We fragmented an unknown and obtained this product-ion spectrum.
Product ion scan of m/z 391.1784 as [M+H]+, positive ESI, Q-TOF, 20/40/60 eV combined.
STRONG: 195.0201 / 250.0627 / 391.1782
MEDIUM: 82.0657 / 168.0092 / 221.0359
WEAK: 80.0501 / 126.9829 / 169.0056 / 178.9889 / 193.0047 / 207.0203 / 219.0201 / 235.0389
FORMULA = C17H25F3N4OS
SMILES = CC1CC(C)CN(C(=O)CN2CCN(c3ncc(C(F)(F)F)s3)CC2)C1
